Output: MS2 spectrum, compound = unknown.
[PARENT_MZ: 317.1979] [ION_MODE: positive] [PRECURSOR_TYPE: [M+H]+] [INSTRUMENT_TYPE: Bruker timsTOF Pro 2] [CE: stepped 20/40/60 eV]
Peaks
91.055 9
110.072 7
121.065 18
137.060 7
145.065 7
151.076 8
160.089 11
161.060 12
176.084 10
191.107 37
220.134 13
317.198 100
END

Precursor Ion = C17H25N4O2+
Fragments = 220.134 C13H18NO2+; 191.107 C12H15O2+; 121.065 C8H9O+
Formula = C17H24N4O2
Rdbe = 8
Groups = methoxy, tertiary amine, benzene ring, pyrrolidine
Smiles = CCc1nc(CN2CCCC2c2cc(OC)ccc2OC)n[nH]1
